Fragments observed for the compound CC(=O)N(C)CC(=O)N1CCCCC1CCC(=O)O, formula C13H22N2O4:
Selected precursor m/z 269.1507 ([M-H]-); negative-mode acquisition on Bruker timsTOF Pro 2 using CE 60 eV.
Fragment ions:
strong (> 30 %): 97.017 [C4H3NO2-]; 110.097 [C7H12N-]; 112.039 [C5H6NO2-]; 156.104 [C8H14NO2-]
medium (5–30 %): 87.057 [C3H7N2O-]; 136.075 [C8H10NO-]; 138.091 [C8H12NO-]
weak (≤ 5 %): 109.062
Collision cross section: 167.3
